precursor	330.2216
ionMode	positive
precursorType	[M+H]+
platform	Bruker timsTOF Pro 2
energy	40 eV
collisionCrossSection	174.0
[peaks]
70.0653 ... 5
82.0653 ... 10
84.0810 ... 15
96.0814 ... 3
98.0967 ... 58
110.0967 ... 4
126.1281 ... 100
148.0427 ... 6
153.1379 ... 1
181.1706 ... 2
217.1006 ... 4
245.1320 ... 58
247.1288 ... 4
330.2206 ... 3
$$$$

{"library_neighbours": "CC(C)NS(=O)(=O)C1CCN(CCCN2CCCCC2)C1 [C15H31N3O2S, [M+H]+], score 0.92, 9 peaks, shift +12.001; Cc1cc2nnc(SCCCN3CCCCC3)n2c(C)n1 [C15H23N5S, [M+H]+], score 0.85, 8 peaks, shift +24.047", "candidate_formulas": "C14H25F2N7 (+1.1 ppm), C16H31N3O2S (+1.9 ppm), C13H29F2N3O4 (+5.2 ppm), C17H32NO3P (+7.1 ppm); 16 CHNOPSFCl formulas within 10 ppm", "formula": "C16H31N3O2S", "fragments": "245.1320 C11H21N2O2S+; 126.1281 C8H16N+; 98.0967 C6H12N+", "groups": "tertiary amine; sulfonamide; piperidine; pyrrolidine", "smiles": "C1CCCN1S(=O)(=O)C1CCN(CCCN2CCCCC2)C1", "name": "1-{3-[3-(pyrrolidine-1-sulfonyl)pyrrolidin-1-yl]propyl}piperidine"}
